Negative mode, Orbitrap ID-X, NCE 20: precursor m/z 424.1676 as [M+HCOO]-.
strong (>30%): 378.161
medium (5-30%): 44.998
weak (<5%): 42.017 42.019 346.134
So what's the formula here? C22H22FN3O2. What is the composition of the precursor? C23H23FN3O4-. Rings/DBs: 13. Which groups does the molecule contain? amide, methoxy, benzene ring, indole, aryl fluoride. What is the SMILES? COCCn1cc(C(=O)NCCc2c[nH]c3ccc(F)cc23)c2ccccc21.
